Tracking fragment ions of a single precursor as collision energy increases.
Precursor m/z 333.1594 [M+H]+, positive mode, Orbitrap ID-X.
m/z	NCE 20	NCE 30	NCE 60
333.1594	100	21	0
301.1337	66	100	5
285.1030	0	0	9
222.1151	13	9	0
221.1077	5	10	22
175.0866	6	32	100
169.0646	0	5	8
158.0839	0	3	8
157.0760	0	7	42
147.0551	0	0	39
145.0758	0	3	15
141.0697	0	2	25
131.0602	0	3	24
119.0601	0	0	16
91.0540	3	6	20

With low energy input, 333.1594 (C21H21N2O2+) is the prominent product ion; with high energy input, 175.0866 (C10H11N2O+) is.
- For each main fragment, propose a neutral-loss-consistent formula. 301.1337 C20H17N2O+, 175.0866 C10H11N2O+, 157.0760 C10H9N2+, 147.0551 C8H7N2O+, 145.0758 C9H9N2+, 141.0697 C11H9+, 131.0602 C8H7N2+, 119.0601 C7H7N2+
- Neutral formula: C21H20N2O2
- Give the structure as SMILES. c1ccc2c(c1)nc(COC)n2CCOc1cccc2ccccc12
- Proposed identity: 2-(methoxymethyl)-1-[2-(1-naphthyloxy)ethyl]-1H-benzimidazole
